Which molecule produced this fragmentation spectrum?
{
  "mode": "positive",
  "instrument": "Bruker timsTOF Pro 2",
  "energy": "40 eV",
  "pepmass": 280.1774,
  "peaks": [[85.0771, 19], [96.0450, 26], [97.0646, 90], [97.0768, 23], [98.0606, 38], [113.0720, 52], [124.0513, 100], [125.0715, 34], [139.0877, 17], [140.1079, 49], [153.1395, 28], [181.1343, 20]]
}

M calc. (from [M+H]+): 280.1774 - 1.0073 = 279.1701 Da
Within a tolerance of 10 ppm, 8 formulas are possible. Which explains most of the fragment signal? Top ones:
C10H22FN5O3 -1.9 ppm, 60%
C13H21N5O2 +2.1 ppm, 100%
C11H26N3O3P -3.8 ppm, 60%
C8H22ClN9 +5.2 ppm, 64%
C10H25N5O2S -9.9 ppm, 60%
m/z 113.0720 is explained by C13H21N5O2 as C5H9N2O+; no subformula of C8H22ClN9 matches it.
The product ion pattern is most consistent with C13H21N5O2 (mass error +2.1 ppm, RDBE 6).
So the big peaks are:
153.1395 C9H17N2+, loss of C4H5N3O2
140.1079 C8H14NO+, loss of C5H8N4O
125.0715 C6H9N2O+, loss of C7H13N3O
124.0513 C5H6N3O+, loss of C8H16N2O
113.0720 C5H9N2O+, loss of C8H13N3O
98.0606 C5H8NO+, loss of C8H14N4O
97.0768 C5H9N2+, loss of C8H13N3O2
97.0646 C6H9O+, loss of C7H13N5O
96.0450 C5H6NO+, loss of C8H16N4O
Structure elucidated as CC(C)CC1C(=O)NCCN1C(=O)Cc1cnnn1C; its formula is C13H21N5O2.
